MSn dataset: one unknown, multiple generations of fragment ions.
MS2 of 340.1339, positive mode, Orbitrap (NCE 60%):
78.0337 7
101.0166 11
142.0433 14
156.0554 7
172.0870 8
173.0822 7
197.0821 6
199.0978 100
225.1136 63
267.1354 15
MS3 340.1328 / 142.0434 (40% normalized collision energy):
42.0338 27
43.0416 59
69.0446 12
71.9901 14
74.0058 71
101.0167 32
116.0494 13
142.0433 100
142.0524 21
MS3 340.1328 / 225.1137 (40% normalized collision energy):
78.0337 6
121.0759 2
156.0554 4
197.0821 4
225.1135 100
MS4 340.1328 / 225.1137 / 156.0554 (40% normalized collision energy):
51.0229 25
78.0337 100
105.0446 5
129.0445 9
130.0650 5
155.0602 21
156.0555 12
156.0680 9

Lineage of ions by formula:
C16H18N7S+, minus C11H10N4 gives C5H8N3S+
C16H18N7S+, minus C3H5N3S gives C13H13N4+, minus C4H7N gives C9H6N3+
adduct: [M+H]+
formula: C16H17N7S
smiles: Cc1nsc(N2CCN(c3ccc(-c4cccnc4)nn3)CC2)n1
